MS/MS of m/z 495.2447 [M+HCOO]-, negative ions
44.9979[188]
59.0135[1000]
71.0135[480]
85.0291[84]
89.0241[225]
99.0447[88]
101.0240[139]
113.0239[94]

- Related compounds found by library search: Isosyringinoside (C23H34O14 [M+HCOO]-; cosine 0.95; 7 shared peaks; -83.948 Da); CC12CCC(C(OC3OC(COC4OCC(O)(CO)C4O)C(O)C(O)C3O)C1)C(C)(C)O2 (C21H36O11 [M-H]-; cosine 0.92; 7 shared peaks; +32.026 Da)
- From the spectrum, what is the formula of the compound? C21H38O10
- Formula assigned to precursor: C22H39O12-
- Determine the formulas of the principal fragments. 113.0239 C5H5O3-, 101.0240 C4H5O3-, 99.0447 C5H7O2-, 89.0241 C3H5O3-, 85.0291 C4H5O2-, 71.0135 C3H3O2-, 59.0135 C2H3O2-, 44.9979 CHO2-
- Which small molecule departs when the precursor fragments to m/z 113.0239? C17H34O9
- Can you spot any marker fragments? 113.0239 = hexuronic-acid or hexose ring fragment; 59.0135 = acetate or sugar cross-ring ion
- Chemical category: Terpene glycosides
- Assigned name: Dictamnoside D
- Translate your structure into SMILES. CC(C)(O)C1CCC2(CO)C(O)CCC(C)(O)C2C1OC1OC(CO)C(O)C(O)C1O
- Anyone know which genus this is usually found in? Dictamnus
- MS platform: Orbitrap ID-X
- CE: NCE 60
